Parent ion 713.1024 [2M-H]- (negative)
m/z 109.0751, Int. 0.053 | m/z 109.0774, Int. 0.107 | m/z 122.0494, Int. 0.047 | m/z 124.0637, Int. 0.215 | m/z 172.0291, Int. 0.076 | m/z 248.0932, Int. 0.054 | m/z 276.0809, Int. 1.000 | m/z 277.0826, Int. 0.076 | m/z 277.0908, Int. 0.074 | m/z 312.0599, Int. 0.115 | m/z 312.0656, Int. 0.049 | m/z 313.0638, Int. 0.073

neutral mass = 357.0550
formula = C14H16ClN3O4S
smiles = Cc1cc(Cl)c(C(=O)O)cc1NS(=O)(=O)c1c[nH]c(C(C)C)n1
instrument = Bruker timsTOF Pro 2
collision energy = 60 eV
ccs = 248.4
